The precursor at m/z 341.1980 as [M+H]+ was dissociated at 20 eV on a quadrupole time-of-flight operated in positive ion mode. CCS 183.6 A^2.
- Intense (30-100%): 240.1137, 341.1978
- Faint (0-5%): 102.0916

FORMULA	C19H24N4O2
NAME	N-(3-cyclopropyl-4-methyl-1-phenyl-1H-pyrazol-5-yl)-3-hydroxypiperidine-1-carboxamide
SMILES	n1(-c2ccccc2)nc(C2CC2)c(C)c1NC(=O)N1CCCC(O)C1
